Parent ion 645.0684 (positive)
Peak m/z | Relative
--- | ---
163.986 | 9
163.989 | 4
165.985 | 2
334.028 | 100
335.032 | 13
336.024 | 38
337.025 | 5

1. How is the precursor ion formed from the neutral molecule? [2M+Na]+
2. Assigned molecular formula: C14H14ClNO3S
3. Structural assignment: Cc1ccc(S(=O)(=O)Nc2cc(Cl)ccc2O)cc1C
4. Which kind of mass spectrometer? Bruker timsTOF Pro 2
5. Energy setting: 20/40/60 eV combined
6. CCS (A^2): 248.4
